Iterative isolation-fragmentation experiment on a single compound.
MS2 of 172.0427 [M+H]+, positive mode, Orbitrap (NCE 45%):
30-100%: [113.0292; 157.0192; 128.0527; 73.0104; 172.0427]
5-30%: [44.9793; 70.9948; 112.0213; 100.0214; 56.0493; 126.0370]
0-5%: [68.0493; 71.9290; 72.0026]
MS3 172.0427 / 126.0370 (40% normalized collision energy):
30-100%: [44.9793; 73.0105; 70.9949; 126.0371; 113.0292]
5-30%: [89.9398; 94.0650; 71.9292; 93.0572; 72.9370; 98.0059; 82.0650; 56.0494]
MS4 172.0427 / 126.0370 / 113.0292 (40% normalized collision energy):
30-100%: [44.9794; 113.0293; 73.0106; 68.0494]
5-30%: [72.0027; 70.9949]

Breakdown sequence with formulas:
C7H10NO2S+, minus CH2O2 gives C6H8NS+, minus CH gives C5H7NS+
formula: C7H9NO2S
smiles: CCc1nc(C)c(C(=O)O)s1
